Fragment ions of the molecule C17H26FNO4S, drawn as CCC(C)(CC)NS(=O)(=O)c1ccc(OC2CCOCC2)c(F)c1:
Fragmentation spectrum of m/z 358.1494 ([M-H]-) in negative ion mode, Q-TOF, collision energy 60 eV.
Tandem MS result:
110.015 443
110.018 793 C6H3FO-
111.024 511
125.030 135
126.012 999
173.980 553
CCS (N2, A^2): 189.6
